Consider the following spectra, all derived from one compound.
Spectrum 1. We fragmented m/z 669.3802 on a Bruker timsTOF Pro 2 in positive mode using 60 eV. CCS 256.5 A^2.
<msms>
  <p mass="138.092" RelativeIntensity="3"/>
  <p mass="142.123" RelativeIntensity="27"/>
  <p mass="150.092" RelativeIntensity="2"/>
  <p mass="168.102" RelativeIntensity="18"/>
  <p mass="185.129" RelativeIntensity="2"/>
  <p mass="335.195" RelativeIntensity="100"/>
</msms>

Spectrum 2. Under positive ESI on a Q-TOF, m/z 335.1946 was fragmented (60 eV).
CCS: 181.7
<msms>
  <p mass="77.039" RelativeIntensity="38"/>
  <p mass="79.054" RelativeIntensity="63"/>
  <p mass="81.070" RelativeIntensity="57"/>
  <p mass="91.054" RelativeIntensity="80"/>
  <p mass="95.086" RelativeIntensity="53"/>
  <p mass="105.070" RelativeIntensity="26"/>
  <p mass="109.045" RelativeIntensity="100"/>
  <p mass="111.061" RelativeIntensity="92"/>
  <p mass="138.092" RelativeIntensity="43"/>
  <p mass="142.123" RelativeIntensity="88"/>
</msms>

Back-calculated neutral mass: 334.1865 from 669.3802 as [2M+H]+, 334.1873 from 335.1946 as [M+H]+.
formula	C16H25F3N2O2
fragments	from the [2M+H]+ precursor, 335.195 C16H26F3N2O2+, 168.102 C9H14NO2+, 142.123 C8H16NO+, 138.092 C8H12NO+
smiles	O=C(NC1CCCC(C(F)(F)F)C1)N1CCC2(CCOCC2)C1
